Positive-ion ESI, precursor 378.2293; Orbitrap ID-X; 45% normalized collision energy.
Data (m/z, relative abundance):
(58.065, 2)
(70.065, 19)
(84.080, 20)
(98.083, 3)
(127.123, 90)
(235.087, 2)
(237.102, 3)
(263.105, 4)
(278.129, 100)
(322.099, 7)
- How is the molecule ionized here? [M+H]+
- Which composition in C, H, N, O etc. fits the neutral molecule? C22H27N5O
- Proposed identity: 2-(4-methoxyphenyl)-N-[2-(4-methylpiperazin-1-yl)ethyl]quinazolin-4-amine
- Structure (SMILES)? COc1ccc(-c2nc(NCCN3CCN(C)CC3)c3ccccc3n2)cc1
